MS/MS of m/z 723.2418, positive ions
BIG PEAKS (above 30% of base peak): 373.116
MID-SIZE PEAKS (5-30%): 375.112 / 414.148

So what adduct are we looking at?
[2M+Na]+
Neutral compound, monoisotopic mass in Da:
350.1258
Suggest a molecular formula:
C15H19ClN6O2
Deduce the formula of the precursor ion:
C30H38Cl2N12NaO4+
MS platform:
Bruker timsTOF Pro 2
Energy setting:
40 eV
Collision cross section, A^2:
253.3
